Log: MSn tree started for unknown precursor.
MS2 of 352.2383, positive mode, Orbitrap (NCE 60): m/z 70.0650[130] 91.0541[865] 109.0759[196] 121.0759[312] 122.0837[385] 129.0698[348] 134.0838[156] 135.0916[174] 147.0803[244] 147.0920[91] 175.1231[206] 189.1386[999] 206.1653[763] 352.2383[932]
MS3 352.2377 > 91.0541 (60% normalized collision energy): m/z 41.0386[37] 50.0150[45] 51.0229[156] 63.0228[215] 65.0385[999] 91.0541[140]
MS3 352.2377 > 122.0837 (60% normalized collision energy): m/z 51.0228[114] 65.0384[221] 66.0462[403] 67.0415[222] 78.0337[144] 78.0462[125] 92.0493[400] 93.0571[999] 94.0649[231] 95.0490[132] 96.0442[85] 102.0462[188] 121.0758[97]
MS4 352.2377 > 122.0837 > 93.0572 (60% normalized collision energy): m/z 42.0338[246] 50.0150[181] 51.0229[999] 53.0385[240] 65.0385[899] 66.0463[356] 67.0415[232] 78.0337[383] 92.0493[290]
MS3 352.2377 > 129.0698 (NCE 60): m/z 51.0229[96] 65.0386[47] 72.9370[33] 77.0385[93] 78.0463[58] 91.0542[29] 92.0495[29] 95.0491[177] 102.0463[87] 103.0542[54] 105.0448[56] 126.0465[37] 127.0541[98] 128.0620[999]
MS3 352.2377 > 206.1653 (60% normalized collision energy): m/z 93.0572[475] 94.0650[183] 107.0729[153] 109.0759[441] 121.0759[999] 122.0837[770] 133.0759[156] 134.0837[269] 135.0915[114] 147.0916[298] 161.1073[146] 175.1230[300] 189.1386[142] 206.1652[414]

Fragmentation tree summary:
C22H30N3O+ -(C15H23N3O)-> C7H7+
C22H30N3O+ -(C15H20NO)-> C7H10N2+ -(CH3N)-> C6H7N+
C22H30N3O+ -(C12H21N3O)-> C10H9+
C22H30N3O+ -(C10H10O)-> C12H20N3+
adduct: [M+H]+
formula: C22H29N3O
smiles: Cc1cc(N2CCC(CNC(=O)CCCc3ccccc3)CC2)ccn1
